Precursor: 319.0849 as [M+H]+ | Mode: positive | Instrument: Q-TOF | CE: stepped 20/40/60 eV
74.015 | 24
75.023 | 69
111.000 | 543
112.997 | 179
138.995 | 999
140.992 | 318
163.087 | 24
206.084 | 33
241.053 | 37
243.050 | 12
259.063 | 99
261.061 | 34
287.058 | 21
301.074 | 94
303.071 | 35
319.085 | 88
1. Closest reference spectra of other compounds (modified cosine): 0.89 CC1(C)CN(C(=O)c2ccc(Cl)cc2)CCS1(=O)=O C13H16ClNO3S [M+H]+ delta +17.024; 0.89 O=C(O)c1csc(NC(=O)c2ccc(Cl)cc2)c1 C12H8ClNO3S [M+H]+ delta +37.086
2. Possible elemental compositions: C16H15ClN2O3 (+1.6 ppm), C8H19ClN4O5S (+3.6 ppm), C13H15FO8 (+7.9 ppm), C14H14ClF3N2O (+9.3 ppm); 75 CHNOPSFCl formulas within 10 ppm
3. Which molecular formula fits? C16H15ClN2O3
4. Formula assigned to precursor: C16H16ClN2O3+
5. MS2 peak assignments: 259.063 C14H12ClN2O+; 138.995 C7H4ClO+; 111.000 C6H4Cl+
6. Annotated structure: COC(=O)CNc1ccccc1NC(=O)c1ccc(Cl)cc1
